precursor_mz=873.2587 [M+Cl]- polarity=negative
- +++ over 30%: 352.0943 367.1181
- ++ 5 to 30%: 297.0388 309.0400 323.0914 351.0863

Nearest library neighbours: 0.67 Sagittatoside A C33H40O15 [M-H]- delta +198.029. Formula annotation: C39H50O20. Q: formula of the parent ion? C39H50ClO20-. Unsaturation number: 15. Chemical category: Phenylpropanoids and polyketides / Flavonoids. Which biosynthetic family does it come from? Shikimates and Phenylpropanoids; Flavonoids; Flavonols. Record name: Epimedin A1. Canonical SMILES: COc1ccc(-c2oc3c(CC=C(C)C)c(OC4OC(CO)C(O)C(O)C4O)cc(O)c3c(=O)c2OC2OC(C)C(O)C(OC3OC(CO)C(O)C(O)C3O)C2O)cc1. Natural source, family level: Berberidaceae. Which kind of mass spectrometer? Orbitrap ID-X. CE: 60% (normalized).
